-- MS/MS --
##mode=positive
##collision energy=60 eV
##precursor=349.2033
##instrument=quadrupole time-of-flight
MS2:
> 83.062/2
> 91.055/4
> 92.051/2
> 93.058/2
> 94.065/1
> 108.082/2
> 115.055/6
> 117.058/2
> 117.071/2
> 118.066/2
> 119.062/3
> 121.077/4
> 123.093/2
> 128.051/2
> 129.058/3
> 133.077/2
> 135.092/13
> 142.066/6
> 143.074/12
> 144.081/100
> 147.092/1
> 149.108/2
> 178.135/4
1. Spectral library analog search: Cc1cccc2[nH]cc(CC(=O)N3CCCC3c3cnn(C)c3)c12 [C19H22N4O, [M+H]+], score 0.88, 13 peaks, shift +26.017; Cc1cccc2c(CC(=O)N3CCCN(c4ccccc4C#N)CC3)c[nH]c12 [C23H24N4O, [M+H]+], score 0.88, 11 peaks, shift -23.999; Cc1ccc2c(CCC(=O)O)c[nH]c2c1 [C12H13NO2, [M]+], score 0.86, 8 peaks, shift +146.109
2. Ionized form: [M+H]+
3. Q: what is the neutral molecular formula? C21H24N4O
4. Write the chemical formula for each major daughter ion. 144.081 C10H10N+, 143.074 C10H9N+, 142.066 C10H8N+, 135.092 C8H11N2+, 115.055 C9H7+
5. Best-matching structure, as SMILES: [nH]1cc(CC(=O)N2CCN(c3cnccc3C)CC2)c2cccc(C)c12
